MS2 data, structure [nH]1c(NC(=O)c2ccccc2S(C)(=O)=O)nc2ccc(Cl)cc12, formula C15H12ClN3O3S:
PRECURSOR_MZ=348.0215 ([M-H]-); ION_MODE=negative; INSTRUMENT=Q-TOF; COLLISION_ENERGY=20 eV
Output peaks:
78.9860:9[CH3O2S-] 166.0180:52[C7H5ClN3-] 180.9961:100[C8H5O3S-] 268.0281:33[C14H7ClN3O-] 348.0224:15[C15H11ClN3O3S-]
CCS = 178.2
